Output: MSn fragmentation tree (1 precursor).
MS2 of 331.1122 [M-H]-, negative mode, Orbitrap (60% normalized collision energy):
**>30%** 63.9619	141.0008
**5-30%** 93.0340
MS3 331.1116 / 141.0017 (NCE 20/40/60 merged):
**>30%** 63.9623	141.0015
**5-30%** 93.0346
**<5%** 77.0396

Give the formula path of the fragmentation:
C17H19N2O3S-, minus C11H14N2O gives C6H5O2S-
Predicted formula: C17H20N2O3S
Give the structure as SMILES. CCCCOc1ccc(C=NNS(=O)(=O)c2ccccc2)cc1
